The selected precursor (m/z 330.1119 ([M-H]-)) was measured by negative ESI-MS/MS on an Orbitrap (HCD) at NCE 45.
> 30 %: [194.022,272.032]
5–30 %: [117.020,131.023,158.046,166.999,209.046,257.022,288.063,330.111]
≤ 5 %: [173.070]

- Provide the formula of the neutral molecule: C16H18ClN5O
- MS2 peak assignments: 272.032 C12H7ClN5O-; 257.022 C12H6ClN4O-; 194.022 C7H5ClN5-
- double_bond_equivalents: 10
- SMILES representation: COc1ccc(CNc2nc(Cl)nc3c2ncn3C(C)C)cc1
